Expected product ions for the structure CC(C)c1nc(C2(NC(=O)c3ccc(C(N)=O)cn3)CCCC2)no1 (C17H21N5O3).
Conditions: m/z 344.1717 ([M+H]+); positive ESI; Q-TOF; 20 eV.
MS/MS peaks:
* m=344.1731;h=26
* m=232.1087;h=100
* m=214.0984;h=6
* m=179.1186;h=44
* m=166.0619;h=85
* m=149.0353;h=11
* m=121.0404;h=4
* m=109.0772;h=15
Ion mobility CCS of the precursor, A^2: 186.8
